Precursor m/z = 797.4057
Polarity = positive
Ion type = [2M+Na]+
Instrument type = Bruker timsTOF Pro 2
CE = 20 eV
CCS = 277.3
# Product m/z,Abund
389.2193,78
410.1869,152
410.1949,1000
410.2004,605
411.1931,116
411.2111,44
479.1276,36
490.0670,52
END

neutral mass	387.2093
formula	C20H29N5OS
